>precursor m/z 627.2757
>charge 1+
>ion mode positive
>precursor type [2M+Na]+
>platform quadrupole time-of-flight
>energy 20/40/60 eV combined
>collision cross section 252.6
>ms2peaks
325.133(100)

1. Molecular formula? C17H19FN2O2
2. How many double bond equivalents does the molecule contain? 9
